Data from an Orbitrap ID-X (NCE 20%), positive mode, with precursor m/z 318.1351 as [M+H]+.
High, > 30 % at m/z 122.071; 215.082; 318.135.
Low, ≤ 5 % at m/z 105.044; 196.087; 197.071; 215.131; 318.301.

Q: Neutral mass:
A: 317.1277
Q: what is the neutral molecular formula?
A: C18H15N5O
Q: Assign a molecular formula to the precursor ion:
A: C18H16N5O+
Q: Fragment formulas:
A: 197.071 C12H9N2O+; 122.071 C6H8N3+
Q: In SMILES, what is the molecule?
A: O=C(NN=Cc1cccnc1)c1[nH]nc2c1CCc1ccccc1-2
